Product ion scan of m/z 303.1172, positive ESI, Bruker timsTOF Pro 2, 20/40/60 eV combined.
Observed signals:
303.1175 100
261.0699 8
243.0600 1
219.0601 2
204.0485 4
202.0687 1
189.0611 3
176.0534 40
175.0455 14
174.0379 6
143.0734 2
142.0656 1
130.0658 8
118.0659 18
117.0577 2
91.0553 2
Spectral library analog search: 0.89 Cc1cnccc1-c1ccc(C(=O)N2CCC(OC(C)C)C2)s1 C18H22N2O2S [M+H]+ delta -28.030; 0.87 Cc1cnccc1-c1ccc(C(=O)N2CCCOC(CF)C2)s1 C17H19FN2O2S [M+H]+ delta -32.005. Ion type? [M+H]+. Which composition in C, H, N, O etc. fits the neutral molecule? C16H18N2O2S. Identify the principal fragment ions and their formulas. 261.0699 C13H13N2O2S+; 204.0485 C11H10NOS+; 176.0534 C10H10NS+; 175.0455 C10H9NS+; 174.0379 C10H8NS+. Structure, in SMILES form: Cc1cnccc1-c1ccc(C(=O)N2CCOCC2C)s1. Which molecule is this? (3S)-3-methyl-4-[5-(3-methylpyridin-4-yl)thiophene-2-carbonyl]morpholine.
